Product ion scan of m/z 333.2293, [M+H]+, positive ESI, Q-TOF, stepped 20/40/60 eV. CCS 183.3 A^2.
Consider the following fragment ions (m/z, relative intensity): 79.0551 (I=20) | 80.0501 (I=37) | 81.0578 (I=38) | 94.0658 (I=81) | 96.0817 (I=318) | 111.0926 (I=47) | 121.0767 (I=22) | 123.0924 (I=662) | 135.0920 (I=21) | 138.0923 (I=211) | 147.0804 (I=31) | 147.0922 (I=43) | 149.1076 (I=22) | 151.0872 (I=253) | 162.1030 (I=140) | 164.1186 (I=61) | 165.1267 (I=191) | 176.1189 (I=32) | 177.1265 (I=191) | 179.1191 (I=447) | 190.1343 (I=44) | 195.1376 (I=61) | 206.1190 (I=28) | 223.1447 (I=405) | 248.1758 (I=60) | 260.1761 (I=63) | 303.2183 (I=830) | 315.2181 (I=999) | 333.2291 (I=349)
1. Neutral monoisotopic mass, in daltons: 332.2212
2. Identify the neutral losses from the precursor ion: H2O (water) to 315.2181; CH2O (formaldehyde) to 303.2183
3. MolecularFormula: C18H28N4O2
4. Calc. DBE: 7
5. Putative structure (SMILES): Cc1nn(C)c(C)c1C1OCCC1NCc1ncc(C(C)(C)C)o1
